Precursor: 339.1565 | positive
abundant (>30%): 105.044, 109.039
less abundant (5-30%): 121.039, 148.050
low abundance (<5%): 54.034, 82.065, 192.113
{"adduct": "[M+H]+", "neutral_mass": "338.1491", "formula": "C17H18N6O2", "fragments": "148.050 C7H6N3O+; 109.039 C5H5N2O+; 105.044 C6H5N2+", "smiles": "Cn1nccc1C(=O)N1CCCCC1c1nc(-c2ccncc2)no1", "name": "4-{5-[1-(1-METHYL-1H-PYRAZOLE-5-CARBONYL)PIPERIDIN-2-YL]-1,2,4-OXADIAZOL-3-YL}PYRIDINE", "instrument": "Orbitrap ID-X", "collision_energy": "60% (normalized)"}
